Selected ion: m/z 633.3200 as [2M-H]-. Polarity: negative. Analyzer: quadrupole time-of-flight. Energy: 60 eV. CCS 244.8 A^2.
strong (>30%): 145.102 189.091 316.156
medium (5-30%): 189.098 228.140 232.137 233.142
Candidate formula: C18H23NO4
Which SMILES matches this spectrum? C1(C)(C(=O)N2CCOC(CC(=O)O)C2)CCCc2ccccc21
